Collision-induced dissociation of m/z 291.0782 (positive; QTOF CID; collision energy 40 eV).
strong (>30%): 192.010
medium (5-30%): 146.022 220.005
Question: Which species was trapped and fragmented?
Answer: [M+H]+
Question: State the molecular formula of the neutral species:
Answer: C12H13F3N2OS
Question: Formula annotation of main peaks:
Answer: 220.005 C8H5F3NOS+; 192.010 C7H5F3NS+; 146.022 C6H3F3N+
Question: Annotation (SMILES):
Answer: O=C(CSc1ccc(C(F)(F)F)cn1)N1CCCC1
